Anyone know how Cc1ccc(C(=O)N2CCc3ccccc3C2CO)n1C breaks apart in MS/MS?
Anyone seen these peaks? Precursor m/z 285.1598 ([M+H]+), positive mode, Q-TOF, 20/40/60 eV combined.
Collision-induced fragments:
mz: 94.066,96.081,119.086,122.061,129.071,146.097,285.160
Rel. Int.: 7,2,2,100,2,9,3
label: C6H8N+,C6H10N+,C9H11+,C7H8NO+,C10H9+,C10H12N+,C17H21N2O2+
Collision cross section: 165.6
